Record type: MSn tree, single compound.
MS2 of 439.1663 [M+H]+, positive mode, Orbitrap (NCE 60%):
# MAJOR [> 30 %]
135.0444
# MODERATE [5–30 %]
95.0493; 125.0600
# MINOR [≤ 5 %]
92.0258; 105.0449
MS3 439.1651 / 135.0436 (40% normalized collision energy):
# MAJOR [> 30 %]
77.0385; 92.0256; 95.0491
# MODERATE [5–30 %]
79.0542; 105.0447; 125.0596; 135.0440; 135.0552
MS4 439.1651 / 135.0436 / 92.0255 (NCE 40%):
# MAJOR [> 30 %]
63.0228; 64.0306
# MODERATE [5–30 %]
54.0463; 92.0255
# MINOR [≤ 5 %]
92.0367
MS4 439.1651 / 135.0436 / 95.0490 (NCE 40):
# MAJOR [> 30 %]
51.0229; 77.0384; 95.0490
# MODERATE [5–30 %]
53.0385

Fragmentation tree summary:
C27H23N2O4+, minus C19H16N2O2 gives C8H7O2+, minus C2H3O gives C6H4O+
C27H23N2O4+, minus C19H16N2O2 gives C8H7O2+, minus C2O gives C6H7O+
Q: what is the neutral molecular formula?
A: C27H22N2O4
Q: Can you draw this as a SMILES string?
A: O(C)c1ccc(C(=O)NN2C(=O)C3C4c5ccccc5C(C)(c5ccccc54)C3C2=O)cc1
